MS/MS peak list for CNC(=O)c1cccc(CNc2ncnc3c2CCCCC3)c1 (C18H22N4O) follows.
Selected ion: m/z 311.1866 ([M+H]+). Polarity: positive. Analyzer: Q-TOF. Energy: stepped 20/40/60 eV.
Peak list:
91.055;14[C7H7+] 119.050;27[C8H7O+] 120.082;5[C8H10N+] 148.076;23[C9H10NO+] 252.150;8[C16H18N3+] 280.145;13[C17H18N3O+] 311.187;100[C18H23N4O+]
